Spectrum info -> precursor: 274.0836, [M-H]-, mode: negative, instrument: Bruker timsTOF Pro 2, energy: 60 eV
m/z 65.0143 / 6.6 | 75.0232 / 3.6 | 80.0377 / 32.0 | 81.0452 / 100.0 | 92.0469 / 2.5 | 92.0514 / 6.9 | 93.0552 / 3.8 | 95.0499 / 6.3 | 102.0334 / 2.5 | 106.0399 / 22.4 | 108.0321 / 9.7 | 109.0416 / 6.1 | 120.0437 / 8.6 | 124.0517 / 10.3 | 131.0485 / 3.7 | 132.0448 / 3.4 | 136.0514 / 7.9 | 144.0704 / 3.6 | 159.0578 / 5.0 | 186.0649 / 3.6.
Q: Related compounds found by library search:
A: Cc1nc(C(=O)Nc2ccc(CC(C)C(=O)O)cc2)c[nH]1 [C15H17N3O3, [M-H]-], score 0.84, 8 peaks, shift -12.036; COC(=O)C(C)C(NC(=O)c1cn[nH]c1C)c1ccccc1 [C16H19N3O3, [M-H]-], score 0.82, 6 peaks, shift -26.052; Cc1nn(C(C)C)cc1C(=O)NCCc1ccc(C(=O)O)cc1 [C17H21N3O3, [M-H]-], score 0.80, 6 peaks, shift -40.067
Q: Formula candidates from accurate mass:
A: C13H13N3O4 (+1.0 ppm), C11H18FN3S2 (-6.3 ppm), C12H16F2NO2P (+8.0 ppm), C13H13F4NO (-8.9 ppm); 29 CHNOPSFCl formulas within 10 ppm
Q: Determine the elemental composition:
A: C13H13N3O4
Q: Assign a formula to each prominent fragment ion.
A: 136.0514 C6H6N3O-; 124.0517 C5H6N3O-; 92.0514 C6H6N-; 81.0452 C4H5N2-; 80.0377 C4H4N2-
Q: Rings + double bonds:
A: 9
Q: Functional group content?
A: carboxylic acid, amide, furan, imidazole
Q: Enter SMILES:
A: Cc1ncc(C(=O)N2CCc3occc3C2C(=O)O)[nH]1
